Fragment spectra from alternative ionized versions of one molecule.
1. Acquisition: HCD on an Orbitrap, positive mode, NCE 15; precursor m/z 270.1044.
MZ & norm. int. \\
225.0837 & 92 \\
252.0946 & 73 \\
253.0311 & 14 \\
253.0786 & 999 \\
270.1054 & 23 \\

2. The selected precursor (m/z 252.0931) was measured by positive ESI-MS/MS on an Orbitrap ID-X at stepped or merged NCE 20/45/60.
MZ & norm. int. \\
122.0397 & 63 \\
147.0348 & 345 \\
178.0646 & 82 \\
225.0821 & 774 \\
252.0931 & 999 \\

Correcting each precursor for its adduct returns 269.0971 from 270.1044 as [M+H]+, 269.0964 from 252.0931 as [M+H-H2O]+.
{"formula": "C15H12FN3O", "fragments": "from the [M+H-H2O]+ precursor, 225.0821 C14H10FN2+; 178.0646 C13H8N+; 147.0348 C8H4FN2+; 122.0397 C7H5FN+", "smiles": "NC1N=C(c2ccccc2)c2cccc(F)c2NC1=O"}
